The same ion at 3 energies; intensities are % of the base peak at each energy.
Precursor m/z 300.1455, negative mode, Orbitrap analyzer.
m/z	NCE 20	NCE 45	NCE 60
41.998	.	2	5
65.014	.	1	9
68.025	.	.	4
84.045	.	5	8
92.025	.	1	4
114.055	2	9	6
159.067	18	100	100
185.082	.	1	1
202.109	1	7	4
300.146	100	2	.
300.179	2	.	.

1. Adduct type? [M-H]-
2. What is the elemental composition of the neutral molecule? C15H19N5O2
3. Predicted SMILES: O=C(NCCNc1cc(-n2cccc2)ncn1)C1CCCO1
